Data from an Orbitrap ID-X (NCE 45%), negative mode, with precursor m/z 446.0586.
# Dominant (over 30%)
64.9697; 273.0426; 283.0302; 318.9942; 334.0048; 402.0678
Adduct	[M-H]-
Precursor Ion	C20H17ClN3O5S-
Neutral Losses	CO2 (carbon dioxide) to 402.0678
Formula	C20H18ClN3O5S
Groups	carboxylic acid, sulfonamide, benzene ring, piperidine, aryl chloride
Smiles	O=C(O)C1CCN(S(=O)(=O)c2ccc(Cl)c(-c3nnc(-c4ccccc4)o3)c2)CC1
Name	1-[4-CHLORO-3-(5-PHENYL-1,3,4-OXADIAZOL-2-YL)BENZENESULFONYL]PIPERIDINE-4-CARBOXYLIC ACID
